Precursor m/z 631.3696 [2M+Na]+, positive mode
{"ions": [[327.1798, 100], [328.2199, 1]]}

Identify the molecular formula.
C16H24N4O2
Annotated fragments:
327.1798 C16H24N4NaO2+
Which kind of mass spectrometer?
Bruker timsTOF Pro 2
Which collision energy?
20/40/60 eV combined
CCS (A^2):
256.7
